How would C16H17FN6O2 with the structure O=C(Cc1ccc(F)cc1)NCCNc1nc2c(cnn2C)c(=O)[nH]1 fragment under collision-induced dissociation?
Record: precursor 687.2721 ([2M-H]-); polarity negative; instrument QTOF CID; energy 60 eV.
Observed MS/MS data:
DOMINANT (>30%): 207.100 [C8H11N6O-]
INTERMEDIATE (5-30%): 190.074 [C8H8N5O-]
MINOR (<5%): 164.058 [C6H6N5O-]
CCS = 253.5
